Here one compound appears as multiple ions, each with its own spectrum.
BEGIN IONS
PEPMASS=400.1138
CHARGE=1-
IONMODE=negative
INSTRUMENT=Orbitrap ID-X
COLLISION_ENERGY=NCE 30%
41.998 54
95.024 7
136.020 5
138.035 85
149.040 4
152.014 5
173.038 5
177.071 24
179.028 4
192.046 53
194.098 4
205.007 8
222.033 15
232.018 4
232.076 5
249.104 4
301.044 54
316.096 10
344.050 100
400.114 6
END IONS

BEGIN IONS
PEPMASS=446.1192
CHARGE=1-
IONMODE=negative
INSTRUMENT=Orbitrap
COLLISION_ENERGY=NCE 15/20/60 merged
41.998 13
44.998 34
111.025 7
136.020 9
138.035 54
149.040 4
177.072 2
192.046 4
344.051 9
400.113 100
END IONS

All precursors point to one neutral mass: 401.1211 from 400.1138 as [M-H]-, 401.1210 from 446.1192 as [M+HCOO]-.
Elemental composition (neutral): C20H20FN3O3S. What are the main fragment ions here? from the [M+HCOO]- precursor, 400.113 C20H19FN3O3S-; 344.051 C16H11FN3O3S-; 111.025 C6H4FO-; 41.998 CNO-. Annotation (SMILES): CC1(C)CC(NC(=O)CCc2nc(-c3cccs3)no2)c2ccc(F)cc2O1.
